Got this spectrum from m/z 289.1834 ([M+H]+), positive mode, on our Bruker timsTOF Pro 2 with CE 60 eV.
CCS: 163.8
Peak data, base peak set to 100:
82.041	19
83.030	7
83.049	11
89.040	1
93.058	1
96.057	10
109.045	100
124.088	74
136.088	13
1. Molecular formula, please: C16H21FN4
2. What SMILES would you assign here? CCC(NCc1nnc2n1CCCC2)c1ccccc1F
3. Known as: [1-(2-fluorophenyl)propyl]({5H,6H,7H,8H-[1,2,4]triazolo[4,3-a]pyridin-3-yl}methyl)amine
